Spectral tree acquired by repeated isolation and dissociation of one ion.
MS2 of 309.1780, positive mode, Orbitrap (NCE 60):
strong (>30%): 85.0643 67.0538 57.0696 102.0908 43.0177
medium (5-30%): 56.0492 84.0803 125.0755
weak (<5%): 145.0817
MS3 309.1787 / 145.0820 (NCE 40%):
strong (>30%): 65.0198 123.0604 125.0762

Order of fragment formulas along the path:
C14H24F3N2O2+, minus C6H13FN2O2 gives C8H11F2+
adduct: [M+H]+
formula: C14H23F3N2O2
smiles: O=C(NCC1CCCC(C(F)(F)F)C1)NCC1CCCO1
